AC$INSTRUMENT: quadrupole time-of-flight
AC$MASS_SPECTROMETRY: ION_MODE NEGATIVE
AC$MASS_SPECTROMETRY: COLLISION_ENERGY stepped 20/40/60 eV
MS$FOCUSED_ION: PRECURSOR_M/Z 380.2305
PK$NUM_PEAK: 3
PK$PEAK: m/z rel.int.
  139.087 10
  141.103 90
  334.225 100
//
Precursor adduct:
[M+HCOO]-
Which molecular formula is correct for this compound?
C17H29N5O2
Fragment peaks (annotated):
334.225 C17H28N5O2-, 141.103 C7H13N2O-, 139.087 C7H11N2O-
How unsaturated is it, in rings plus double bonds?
6
Report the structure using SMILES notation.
N(CC(C)Cn1nc(C)cc1C)C(=O)N1CCCC(NC(C)=O)C1
